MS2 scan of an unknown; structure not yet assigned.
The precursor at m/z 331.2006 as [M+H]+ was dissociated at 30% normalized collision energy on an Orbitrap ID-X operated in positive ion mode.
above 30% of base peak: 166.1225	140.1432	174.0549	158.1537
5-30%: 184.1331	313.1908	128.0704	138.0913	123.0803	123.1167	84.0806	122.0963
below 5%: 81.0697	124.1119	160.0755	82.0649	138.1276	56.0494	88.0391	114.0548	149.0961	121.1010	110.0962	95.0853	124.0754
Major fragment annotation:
174.0549 C10H8NO2+; 166.1225 C10H16NO+; 140.1432 C9H18N+
Loss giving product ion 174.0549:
C9H19NO
What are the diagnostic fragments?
84.0806 = tetrahydropyridinium (piperidine type)
Anyone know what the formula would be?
C19H26N2O3
Substructure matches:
amide, alcohol, methoxy, benzene ring, indole, piperidine
Structural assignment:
COc1ccc2[nH]c(C(=O)N3CCC(CC(C)(C)O)CC3)cc2c1
